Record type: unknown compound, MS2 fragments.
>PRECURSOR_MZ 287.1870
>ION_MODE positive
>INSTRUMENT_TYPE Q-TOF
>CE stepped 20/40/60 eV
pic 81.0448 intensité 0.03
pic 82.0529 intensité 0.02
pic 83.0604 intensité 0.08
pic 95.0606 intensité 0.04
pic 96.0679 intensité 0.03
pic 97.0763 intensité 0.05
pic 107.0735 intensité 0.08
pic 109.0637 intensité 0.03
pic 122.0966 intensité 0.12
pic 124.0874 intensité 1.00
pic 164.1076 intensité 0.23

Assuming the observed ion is [M+H]+, M is 287.1870 - 1.0073 = 286.1797 Da.
Got 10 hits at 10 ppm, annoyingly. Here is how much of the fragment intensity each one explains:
C16H22N4O +1.3 ppm, 100%
C13H23FN4O2 -2.7 ppm, 100%
C9H19FN10 +6.7 ppm, 100%
Peak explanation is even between C16H22N4O and C9H19FN10. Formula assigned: C16H22N4O (+1.3 ppm, RDBE 8).
Formulas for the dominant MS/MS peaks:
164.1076 C10H14NO+, loss of C6H9N3
124.0874 C6H10N3+, loss of C10H13NO
122.0966 C8H12N+, loss of C8H11N3O
107.0735 C7H9N+, loss of C9H14N3O
95.0606 C5H7N2+, loss of C11H16N2O
83.0604 C4H7N2+, loss of C12H16N2O
Matched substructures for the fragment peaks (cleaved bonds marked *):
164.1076 *CC(=O)Nc1cccc(C)c1C
124.0874 *C(C)Nc1cnn(C)c1
122.0966 *Nc1cccc(C)c1C
83.0604 *c1cnn(C)c1
Compound: N-(2,3-dimethylphenyl)-3-[(1-methyl-1H-pyrazol-4-yl)amino]butanamide. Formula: C16H22N4O. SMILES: Cc1cccc(NC(=O)CC(C)Nc2cnn(C)c2)c1C.
Mirror-image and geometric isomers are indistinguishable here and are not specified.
